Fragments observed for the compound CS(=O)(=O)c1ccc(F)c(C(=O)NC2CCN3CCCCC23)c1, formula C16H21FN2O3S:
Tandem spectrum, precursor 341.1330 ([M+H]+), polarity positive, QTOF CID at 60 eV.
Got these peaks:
96.0820 100 C6H10N+
124.1129 58 C8H14N+
201.0024 56 C8H6FO3S+
122.0170 19 C7H3FO+
122.0972 11
82.0660 8 C5H8N+
83.0748 7 C5H9N+
94.0226 6 C6H3F+
80.0509 6
262.1486 4 C15H19FN2O+
94.0660 4
108.0819 3
109.0900 3 C7H11N+
81.0587 2 C5H7N+
77.0403 2
